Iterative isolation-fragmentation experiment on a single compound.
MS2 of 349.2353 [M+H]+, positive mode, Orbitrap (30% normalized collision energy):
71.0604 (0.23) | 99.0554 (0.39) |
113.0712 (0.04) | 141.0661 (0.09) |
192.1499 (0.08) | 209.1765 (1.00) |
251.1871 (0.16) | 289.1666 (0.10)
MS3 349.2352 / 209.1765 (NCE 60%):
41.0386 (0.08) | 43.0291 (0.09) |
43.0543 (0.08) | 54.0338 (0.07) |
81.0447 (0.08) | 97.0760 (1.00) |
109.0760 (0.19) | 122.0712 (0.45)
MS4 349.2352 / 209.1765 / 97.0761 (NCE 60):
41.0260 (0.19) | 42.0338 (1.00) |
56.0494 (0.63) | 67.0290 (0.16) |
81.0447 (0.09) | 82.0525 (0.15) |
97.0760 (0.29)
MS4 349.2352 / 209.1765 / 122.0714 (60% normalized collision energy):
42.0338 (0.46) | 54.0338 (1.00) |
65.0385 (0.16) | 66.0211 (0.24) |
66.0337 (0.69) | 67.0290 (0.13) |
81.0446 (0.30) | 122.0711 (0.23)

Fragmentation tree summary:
C17H29N6O2+, minus C6H8N2O2 gives C11H21N4+, minus C6H12N2 gives C5H9N2+
C17H29N6O2+, minus C6H8N2O2 gives C11H21N4+, minus C5H13N gives C6H8N3+
1. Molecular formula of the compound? C17H28N6O2
2. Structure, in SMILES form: CCCCCn1nc(C)c(C=NNC(=O)CC2NCCNC2=O)c1C
